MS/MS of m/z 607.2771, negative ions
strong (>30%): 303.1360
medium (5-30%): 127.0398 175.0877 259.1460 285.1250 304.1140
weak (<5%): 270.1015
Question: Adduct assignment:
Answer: [2M-H]-
Question: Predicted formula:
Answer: C16H20N2O4
Question: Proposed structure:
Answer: CC(C)(CC(=O)Nc1cccc(N2CCCC2=O)c1)C(=O)O
Question: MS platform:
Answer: Bruker timsTOF Pro 2
Question: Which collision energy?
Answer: stepped 20/40/60 eV
Question: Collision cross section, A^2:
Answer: 231.5
